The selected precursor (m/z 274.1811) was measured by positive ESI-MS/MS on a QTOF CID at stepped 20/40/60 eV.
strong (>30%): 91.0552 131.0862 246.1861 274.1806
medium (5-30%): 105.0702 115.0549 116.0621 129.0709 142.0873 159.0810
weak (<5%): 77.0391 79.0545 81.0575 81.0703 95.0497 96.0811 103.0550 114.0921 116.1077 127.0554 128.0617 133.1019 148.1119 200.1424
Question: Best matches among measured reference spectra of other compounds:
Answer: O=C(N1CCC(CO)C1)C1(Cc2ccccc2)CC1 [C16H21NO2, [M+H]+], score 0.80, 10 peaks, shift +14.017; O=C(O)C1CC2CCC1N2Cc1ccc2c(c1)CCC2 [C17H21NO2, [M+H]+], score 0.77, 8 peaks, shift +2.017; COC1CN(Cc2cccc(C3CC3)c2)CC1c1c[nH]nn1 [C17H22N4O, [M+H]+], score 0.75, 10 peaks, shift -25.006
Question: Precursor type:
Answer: [M+H]+
Question: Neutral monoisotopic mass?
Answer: 273.1729
Question: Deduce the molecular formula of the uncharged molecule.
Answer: C17H23NO2
Question: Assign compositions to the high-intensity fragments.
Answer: 246.1861 C16H24NO+, 131.0862 C10H11+, 91.0552 C7H7+
Question: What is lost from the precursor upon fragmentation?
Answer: CO (carbon monoxide) to 246.1861
Question: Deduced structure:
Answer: Cc1ccccc1C1(C(=O)N2CC(C)C(CO)C2)CC1
Question: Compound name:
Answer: [(3S,4S)-4-methyl-1-[1-(2-methylphenyl)cyclopropanecarbonyl]pyrrolidin-3-yl]methanol
